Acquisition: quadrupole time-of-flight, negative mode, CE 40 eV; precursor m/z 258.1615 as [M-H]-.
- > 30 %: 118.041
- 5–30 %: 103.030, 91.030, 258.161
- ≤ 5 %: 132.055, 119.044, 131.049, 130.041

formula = C15H21N3O
smiles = n1cc(NCC2CCCOC2C(C)C)ccc1C#N
